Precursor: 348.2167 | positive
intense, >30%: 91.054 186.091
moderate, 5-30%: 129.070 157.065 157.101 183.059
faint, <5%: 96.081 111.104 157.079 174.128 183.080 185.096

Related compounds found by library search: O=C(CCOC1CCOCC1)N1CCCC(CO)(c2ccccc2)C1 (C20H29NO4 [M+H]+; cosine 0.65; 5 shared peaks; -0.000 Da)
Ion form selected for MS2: [M+H]+
MolecularFormula: C20H29NO4
Note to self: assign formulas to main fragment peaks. 186.091 C12H12NO+, 185.096 C13H13O+, 183.080 C13H11O+, 157.101 C12H13+, 157.065 C11H9O+, 129.070 C10H9+, 91.054 C7H7+
Give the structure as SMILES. CCOC(=O)C1(Cc2ccccc2)CCCN(C(=O)OC(C)(C)C)C1
Instrument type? Orbitrap ID-X
Energy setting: 60% (normalized)
